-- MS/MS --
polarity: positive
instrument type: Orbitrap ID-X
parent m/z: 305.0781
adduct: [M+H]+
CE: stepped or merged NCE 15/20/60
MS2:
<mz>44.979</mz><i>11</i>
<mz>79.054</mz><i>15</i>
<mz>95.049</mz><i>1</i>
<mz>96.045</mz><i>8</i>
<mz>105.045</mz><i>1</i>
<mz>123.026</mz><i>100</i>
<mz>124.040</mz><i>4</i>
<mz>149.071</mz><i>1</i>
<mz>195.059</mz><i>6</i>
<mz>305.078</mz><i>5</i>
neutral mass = 304.0704
precursor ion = C15H17N2OS2+
fragments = 123.026 C7H7S+, 96.045 C5H6NO+, 44.979 CHS+
formula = C15H16N2OS2
smiles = O=C(c1ccccn1)N1CCSC(c2cccs2)CC1
